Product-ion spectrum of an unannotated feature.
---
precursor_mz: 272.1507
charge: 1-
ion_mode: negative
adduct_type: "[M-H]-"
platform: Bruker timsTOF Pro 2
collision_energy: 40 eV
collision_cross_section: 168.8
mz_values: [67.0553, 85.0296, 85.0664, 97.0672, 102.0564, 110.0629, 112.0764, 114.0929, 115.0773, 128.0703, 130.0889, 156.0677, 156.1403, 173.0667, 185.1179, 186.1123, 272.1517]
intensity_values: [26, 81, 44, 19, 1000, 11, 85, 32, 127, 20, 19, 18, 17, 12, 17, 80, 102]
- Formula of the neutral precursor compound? C13H23NO5
- Write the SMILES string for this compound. CC(OCC1CCCCO1)C(=O)NC(C)(C)C(=O)O
